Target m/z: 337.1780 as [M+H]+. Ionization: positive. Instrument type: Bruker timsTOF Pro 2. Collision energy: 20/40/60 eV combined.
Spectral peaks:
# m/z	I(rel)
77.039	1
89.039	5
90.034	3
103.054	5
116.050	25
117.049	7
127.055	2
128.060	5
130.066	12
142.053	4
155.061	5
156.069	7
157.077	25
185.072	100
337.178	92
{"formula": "C18H20N6O", "smiles": "CCc1nnc2n1CCN(C(=O)c1ccc(-n3ccc(C)n3)cc1)C2"}
